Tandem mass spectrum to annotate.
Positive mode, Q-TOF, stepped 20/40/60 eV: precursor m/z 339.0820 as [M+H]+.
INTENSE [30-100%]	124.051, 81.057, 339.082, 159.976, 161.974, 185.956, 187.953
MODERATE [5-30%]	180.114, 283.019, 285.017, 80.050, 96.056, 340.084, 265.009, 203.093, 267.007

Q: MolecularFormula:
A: C14H19BrN4O
Q: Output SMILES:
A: CCC(C)n1nc(NC(=O)c2cc(Br)cn2C)cc1C
